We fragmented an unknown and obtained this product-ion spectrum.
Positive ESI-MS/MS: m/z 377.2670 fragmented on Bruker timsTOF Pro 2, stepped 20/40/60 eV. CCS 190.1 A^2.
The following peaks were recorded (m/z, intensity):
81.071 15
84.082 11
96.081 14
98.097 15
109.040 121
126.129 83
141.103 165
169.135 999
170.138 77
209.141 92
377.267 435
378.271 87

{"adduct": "[M+H]+", "formula": "C19H32N6O2", "smiles": "CCN1CCCCC1CNC(=O)N1CCC(NC(=O)c2cnn(C)c2)CC1", "name": "N-[(1-ethylpiperidin-2-yl)methyl]-4-(1-methyl-1H-pyrazole-4-amido)piperidine-1-carboxamide"}
